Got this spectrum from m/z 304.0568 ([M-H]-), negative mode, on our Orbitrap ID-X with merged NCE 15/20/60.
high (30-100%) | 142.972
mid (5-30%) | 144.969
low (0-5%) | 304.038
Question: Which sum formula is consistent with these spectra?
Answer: C16H16ClNOS
Question: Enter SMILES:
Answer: Cc1ccc(NC(=O)CCSc2ccc(Cl)cc2)cc1
